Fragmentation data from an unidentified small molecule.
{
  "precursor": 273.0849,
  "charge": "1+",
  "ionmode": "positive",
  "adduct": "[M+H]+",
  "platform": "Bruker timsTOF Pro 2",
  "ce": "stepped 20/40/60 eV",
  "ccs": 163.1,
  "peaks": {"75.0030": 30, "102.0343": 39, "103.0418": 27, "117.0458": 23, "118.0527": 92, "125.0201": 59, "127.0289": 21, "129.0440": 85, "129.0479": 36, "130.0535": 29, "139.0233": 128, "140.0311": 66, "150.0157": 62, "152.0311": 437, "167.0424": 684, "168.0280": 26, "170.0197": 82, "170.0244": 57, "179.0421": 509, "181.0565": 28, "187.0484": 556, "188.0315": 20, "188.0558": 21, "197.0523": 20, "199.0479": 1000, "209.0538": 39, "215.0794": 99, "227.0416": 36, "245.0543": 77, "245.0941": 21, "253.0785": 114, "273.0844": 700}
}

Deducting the [M+H]+ adduct from the precursor gives 273.0849 - 1.0073 = 272.0776 Da.
Got 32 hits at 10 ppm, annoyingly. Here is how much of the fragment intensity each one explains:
C12H11F3N2O2 +1.3 ppm, 98%
C10H8N8O2 +2.2 ppm, 94%
C12H14F2N2OS -6.9 ppm, 97%
C7H14F2N4O3S +7.9 ppm, 93%
Tied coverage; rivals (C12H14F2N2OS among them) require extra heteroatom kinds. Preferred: C12H11F3N2O2, +1.3 ppm, RDBE 7.
Given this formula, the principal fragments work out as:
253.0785 C12H11F2N2O2+, loss of hydrogen fluoride (FH)
215.0794 C10H10F3N2+, loss of C2H2O2
199.0479 C9H6F3N2+, loss of C3H6O2 (methyl acetate or propionic acid)
187.0484 C8H6F3N2+, loss of C4H6O2
152.0311 C8H4F2N+, loss of C4H8FNO2
139.0233 C7H3F2N+, loss of C5H9FNO2
118.0527 C7H6N2+, loss of C5H6F3O2
Assign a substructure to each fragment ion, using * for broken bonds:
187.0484 *Nc1ccc(C#N)c(C(F)(F)F)c1
118.0527 *Nc1ccc(C#N)c(*)c1
Assigned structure CCOCC(=O)Nc1ccc(C#N)c(C(F)(F)F)c1; molecular formula C12H11F3N2O2.
